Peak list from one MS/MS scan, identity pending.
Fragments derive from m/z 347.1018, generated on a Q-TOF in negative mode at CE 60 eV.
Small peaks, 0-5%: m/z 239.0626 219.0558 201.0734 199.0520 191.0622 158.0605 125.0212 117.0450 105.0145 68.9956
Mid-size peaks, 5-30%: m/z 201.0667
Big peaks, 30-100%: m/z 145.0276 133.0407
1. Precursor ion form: [M-H]-
2. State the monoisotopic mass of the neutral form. 348.1086
3. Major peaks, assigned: 201.0667 C11H9N2O2-, 145.0276 C7H4F3-, 133.0407 C7H5N2O-
4. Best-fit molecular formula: C18H15F3N2O2
5. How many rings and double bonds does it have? 11
6. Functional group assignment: amide, benzene ring, trifluoromethyl
7. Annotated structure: O=C(Nc1cccc(NC(=O)C2CC2)c1)c1ccccc1C(F)(F)F
